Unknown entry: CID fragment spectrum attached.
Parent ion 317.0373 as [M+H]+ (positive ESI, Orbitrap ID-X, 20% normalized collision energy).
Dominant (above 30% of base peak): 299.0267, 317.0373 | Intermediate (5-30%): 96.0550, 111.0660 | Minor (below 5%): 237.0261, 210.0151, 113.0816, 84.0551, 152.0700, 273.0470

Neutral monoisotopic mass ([M+H]+): 317.0373 - 1.0073 = 316.0300 Da
5 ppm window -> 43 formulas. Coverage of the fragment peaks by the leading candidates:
C10H12N4O4S2 +0.1 ppm, 100%
C9H12Cl2F2N4O2 -1.6 ppm, 97%
C9H10FN6O2PS -2.3 ppm, 100%
C10H10ClFN6OS -2.9 ppm, 99%
Tie-break: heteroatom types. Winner C10H12N4O4S2 (+0.1 ppm, RDBE 7); runner-up C9H10FN6O2PS needs more element kinds.
Assigned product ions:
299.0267 C10H11N4O3S2+, loss of water (H2O)
113.0816 C4H9N4+, loss of C6H4O4S2
111.0660 C4H7N4+, loss of C6H6O4S2
96.0550 C4H6N3+, loss of C6H7NO4S2
84.0551 C3H6N3+, loss of C7H7NO4S2
Final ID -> Cc1csc(C(=O)O)c1S(=O)(=O)NCc1nncn1C | C10H12N4O4S2
